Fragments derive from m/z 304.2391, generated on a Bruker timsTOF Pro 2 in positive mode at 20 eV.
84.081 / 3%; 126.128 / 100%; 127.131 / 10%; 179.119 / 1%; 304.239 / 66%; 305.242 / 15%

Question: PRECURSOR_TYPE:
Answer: [M+H]+
Question: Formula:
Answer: C18H29N3O
Question: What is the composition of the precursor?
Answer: C18H30N3O+
Question: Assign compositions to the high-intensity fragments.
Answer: 126.128 C8H16N+, 84.081 C5H10N+
Question: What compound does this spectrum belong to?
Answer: N-(3-{[1-(propan-2-yl)piperidin-4-yl]amino}phenyl)butanamide
Question: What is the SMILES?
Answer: CCCC(=O)Nc1cccc(NC2CCN(C(C)C)CC2)c1
